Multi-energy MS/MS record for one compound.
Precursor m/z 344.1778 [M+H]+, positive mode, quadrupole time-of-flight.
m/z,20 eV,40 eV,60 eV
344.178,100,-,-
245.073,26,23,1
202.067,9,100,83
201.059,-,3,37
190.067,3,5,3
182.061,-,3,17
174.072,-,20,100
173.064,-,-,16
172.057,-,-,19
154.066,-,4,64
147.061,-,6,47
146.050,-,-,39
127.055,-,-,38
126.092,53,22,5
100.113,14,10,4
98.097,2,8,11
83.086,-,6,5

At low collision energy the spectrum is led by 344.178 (C19H23FN3O2+); at high energy, 174.072 (C11H9FN+) takes over.
{"fragments": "245.073 C13H10FN2O2+, 202.067 C12H9FNO+, 201.059 C12H8FNO+, 174.072 C11H9FN+, 173.064 C11H8FN+, 172.057 C11H7FN+, 126.092 C7H12NO+, 100.113 C6H14N+", "formula": "C19H22FN3O2", "smiles": "CC1CCCCN1C(=O)NCc1cccnc1Oc1cccc(F)c1"}
